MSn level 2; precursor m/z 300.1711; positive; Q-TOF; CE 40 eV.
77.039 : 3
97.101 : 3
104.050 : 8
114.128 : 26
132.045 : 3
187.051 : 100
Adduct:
[M+H]+
Computed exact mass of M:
299.1634
Formula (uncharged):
C17H21N3O2
For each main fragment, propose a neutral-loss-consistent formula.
187.051 C10H7N2O2+; 114.128 C7H16N+; 104.050 C7H6N+; 97.101 C7H13+
Structurally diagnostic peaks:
77.039 = phenyl
What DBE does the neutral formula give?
9
Top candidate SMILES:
CCC1CCC(C)N1C(=O)c1nn(-c2ccccc2)cc1O
